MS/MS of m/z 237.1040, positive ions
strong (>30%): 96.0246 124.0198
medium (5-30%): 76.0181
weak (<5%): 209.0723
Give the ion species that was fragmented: [M+H-CH3OH]+
Calculate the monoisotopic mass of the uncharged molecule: 268.1223
Chemical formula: C13H17FN2O3
Main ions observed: 124.0198 C6H3FNO+, 96.0246 C5H3FN+, 76.0181 C5H2N+
Which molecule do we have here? 4-(5-fluoropyridine-3-carbonyl)-3-(2-methoxyethyl)morpholine
Write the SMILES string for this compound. COCCC1COCCN1C(=O)c1cncc(F)c1
Instrument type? Bruker timsTOF Pro 2
Collision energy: 40 eV
Collision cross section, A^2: 146.7
